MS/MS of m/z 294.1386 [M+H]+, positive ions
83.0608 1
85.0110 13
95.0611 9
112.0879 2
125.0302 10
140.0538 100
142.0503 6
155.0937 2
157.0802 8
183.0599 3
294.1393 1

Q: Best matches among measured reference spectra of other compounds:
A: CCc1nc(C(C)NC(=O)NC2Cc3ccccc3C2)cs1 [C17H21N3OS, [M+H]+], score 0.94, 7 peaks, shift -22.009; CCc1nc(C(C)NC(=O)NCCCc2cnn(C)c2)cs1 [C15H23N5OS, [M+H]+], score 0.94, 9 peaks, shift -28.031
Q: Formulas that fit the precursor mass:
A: C13H25ClNO2P (+0.6 ppm), C13H19N5OS (+1.0 ppm), C10H20FN5O2S (-2.9 ppm), C12H24ClN3OS (-5.2 ppm), C12H23NO5S (+5.6 ppm); 20 CHNOPSFCl formulas within 10 ppm
Q: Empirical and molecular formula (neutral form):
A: C13H19N5OS
Q: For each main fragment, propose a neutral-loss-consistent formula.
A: 183.0599 C8H11N2OS+, 157.0802 C7H13N2S+, 140.0538 C7H10NS+, 125.0302 C6H7NS+, 95.0611 C5H7N2+
Q: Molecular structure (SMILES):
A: N(Cc1ccnn1C)C(=O)NC(C)c1csc(CC)n1
Q: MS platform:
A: Bruker timsTOF Pro 2
Q: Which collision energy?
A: stepped 20/40/60 eV
Q: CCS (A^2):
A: 165.5
